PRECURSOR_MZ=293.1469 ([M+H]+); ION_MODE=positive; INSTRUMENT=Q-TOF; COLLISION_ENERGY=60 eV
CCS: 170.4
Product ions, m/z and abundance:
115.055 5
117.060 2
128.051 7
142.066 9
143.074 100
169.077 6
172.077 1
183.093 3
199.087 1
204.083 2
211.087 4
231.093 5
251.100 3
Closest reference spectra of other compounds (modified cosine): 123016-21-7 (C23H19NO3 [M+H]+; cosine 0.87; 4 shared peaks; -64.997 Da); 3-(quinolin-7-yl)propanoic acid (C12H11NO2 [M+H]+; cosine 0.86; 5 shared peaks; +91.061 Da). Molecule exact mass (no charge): 292.1387. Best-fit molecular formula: C16H18F2N2O. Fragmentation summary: 231.093 C13H12FN2O+, 211.087 C13H11N2O+, 128.051 C6H7FNO+, 115.055 C6H8FO+. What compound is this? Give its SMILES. Cc1ccc2cc(C(=O)N(CC(F)F)C(C)C)ccc2n1.
